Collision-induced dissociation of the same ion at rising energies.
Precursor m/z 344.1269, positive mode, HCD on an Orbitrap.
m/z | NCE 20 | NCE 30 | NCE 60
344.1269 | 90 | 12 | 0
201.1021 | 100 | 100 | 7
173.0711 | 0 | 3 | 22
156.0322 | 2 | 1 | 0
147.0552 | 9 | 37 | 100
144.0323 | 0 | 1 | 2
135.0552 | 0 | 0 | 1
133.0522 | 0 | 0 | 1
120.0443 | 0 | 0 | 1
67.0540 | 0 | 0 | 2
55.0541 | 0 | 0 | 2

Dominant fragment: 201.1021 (C12H13N2O+) at low energy, 147.0552 (C8H7N2O+) at high energy.
adduct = [M+H]+
fragments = 201.1021 C12H13N2O+; 173.0711 C10H9N2O+; 147.0552 C8H7N2O+
formula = C17H18ClN5O
smiles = CN(c1ncc(Cl)cn1)C1CCN(c2nc3ccccc3o2)CC1
